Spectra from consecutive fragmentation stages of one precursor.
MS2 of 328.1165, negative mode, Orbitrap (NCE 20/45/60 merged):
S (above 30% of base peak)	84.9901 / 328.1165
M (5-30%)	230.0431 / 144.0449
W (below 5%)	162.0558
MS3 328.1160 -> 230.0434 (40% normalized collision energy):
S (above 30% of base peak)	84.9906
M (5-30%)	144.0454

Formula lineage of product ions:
C16H17F3NO3- -(C6H10O)-> C10H7F3NO2-
ADDUCT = [M-H]-
FORMULA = C16H18F3NO3
SMILES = O=C(NC1CCC12CCOCC2)c1cccc(OC(F)(F)F)c1
